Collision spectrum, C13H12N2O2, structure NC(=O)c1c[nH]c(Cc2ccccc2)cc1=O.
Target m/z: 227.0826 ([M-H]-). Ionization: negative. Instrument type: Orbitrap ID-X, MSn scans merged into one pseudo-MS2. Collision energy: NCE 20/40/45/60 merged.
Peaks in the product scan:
41.998:91[CNO-] 65.998:24 67.006:60 68.014:21 90.022:30[C5H2N2-] 93.022:68[C5H3NO-] 115.055:386 143.050:25 184.076:999[C12H10NO-] 209.071:195[C13H9N2O-] 227.082:563[C13H11N2O2-]
